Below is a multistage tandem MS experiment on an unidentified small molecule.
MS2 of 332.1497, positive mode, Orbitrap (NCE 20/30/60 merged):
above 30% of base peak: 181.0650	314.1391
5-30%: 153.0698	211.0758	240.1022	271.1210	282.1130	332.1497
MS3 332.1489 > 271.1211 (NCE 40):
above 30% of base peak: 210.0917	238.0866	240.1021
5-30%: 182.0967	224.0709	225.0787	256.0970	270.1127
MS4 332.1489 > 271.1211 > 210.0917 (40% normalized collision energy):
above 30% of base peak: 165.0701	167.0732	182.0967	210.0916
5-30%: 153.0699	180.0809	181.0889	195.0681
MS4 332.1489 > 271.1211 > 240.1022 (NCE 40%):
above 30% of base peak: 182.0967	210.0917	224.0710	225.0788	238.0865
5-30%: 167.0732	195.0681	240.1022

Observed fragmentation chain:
C18H22NO5+ -(C2H5O2)-> C16H17NO3+ -(C2H5O2)-> C14H12NO+
C18H22NO5+ -(C2H5O2)-> C16H17NO3+ -(CH3O)-> C15H14NO2+
ADDUCT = [M+H]+
FORMULA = C18H21NO5
NP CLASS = Alkaloids > Tyrosine alkaloids
SMILES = COC1C=CC23c4cc5c(cc4COC2(O)CN(C)C3C1)OCO5
NAME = Tazettine
